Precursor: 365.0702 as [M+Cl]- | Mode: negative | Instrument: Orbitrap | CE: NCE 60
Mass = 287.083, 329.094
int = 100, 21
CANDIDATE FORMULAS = C13H19F4O3P (0.0 ppm), C20H14N2O3 (+1.1 ppm), C18H19O4P (-3.9 ppm); 39 CHNOPSFCl formulas within 5 ppm
FORMULA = C20H14N2O3
SMILES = CC(=O)Nc1ccc2c(c1)C(=O)N(c1ccc3ccccc3c1)C2=O
